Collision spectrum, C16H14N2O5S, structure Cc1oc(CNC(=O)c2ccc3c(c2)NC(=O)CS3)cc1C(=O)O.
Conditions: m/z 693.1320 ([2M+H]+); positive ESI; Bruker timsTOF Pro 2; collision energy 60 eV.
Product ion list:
# MAJOR [>30%]
139.041
# MODERATE [5-30%]
121.028 [C7H5O2+] 189.103
CCS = 263.3
